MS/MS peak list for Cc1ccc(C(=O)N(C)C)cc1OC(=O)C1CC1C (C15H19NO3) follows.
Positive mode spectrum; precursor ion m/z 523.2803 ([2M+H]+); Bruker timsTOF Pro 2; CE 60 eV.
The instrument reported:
> 30 %: 83.0490; 135.0440; 180.1019 | 5–30 %: 262.1457 | ≤ 5 %: 72.0435
